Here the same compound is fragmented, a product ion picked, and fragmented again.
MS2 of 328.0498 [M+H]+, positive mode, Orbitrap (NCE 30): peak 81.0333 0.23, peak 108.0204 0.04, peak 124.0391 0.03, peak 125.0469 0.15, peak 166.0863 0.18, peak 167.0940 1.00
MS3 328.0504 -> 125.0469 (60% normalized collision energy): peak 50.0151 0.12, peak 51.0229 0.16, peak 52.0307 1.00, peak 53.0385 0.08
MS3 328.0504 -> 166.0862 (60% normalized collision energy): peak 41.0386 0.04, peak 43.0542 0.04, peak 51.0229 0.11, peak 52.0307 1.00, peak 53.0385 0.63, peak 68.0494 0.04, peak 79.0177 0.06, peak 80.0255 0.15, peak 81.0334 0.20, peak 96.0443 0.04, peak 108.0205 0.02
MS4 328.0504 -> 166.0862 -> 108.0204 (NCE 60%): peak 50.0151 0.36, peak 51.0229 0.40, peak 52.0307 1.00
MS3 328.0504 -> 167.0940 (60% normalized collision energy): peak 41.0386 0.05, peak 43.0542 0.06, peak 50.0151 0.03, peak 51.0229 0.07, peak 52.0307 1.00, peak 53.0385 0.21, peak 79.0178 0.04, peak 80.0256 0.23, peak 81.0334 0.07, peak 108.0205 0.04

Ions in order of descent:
C15H16Cl2NO3+ -(C9H9Cl2O)-> C6H7NO2+
C15H16Cl2NO3+ -(C6H4Cl2O)-> C9H12NO2+ -(C3H8N)-> C6H4O2+
C15H16Cl2NO3+ -(C6H3Cl2O)-> C9H13NO2+
Question: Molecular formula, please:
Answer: C15H15Cl2NO3
Question: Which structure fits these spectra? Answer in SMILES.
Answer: C(=O)(NC(C)C)c1ccc(COc2cc(Cl)ccc2Cl)o1
